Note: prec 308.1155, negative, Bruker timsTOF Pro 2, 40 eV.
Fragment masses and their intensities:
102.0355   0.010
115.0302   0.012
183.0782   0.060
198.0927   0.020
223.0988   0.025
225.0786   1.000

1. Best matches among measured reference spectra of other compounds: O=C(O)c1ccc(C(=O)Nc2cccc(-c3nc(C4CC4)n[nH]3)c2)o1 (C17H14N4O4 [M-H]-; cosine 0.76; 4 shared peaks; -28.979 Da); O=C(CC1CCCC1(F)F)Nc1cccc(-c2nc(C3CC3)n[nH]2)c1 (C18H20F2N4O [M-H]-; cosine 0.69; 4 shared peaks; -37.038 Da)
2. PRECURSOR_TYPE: [M-H]-
3. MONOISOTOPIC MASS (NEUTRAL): 309.1226
4. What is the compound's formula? C16H15N5O2
5. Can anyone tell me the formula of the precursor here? C16H14N5O2-
6. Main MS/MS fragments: 225.0786 C12H9N4O-
7. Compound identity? N-[3-(3-cyclopropyl-1H-1,2,4-triazol-5-yl)phenyl]-3-methyl-1,2-oxazole-5-carboxamide
8. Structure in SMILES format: Cc1cc(C(=O)Nc2cccc(-c3nc(C4CC4)n[nH]3)c2)on1
